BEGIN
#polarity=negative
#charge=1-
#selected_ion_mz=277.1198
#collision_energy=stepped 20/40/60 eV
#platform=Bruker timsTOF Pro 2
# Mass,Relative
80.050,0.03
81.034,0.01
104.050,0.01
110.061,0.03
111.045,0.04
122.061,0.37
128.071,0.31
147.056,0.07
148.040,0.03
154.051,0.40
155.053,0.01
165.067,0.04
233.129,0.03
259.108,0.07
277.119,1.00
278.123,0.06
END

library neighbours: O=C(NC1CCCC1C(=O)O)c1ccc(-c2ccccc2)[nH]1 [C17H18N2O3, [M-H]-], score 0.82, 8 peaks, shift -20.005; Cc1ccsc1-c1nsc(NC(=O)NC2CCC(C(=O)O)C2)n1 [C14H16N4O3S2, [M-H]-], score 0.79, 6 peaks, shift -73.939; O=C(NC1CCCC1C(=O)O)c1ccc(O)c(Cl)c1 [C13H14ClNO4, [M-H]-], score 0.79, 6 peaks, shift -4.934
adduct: [M-H]-
candidate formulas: C14H18N2O4 (+1.5 ppm), C11H19FN2O5 (-2.6 ppm), C12H15FN6O (-7.4 ppm), C14H18F4O (-8.3 ppm); 19 CHNOPSFCl formulas within 10 ppm
formula: C14H18N2O4
fragments: 259.108 C14H15N2O3-; 165.067 C8H9N2O2-; 154.051 C7H8NO3-; 148.040 C8H6NO2-; 147.056 C8H7N2O-; 128.071 C6H10NO2-; 122.061 C7H8NO-; 111.045 C6H7O2-
smiles: Cc1cc(C)c(C(=O)NC2CCC(C(=O)O)C2)c(=O)[nH]1
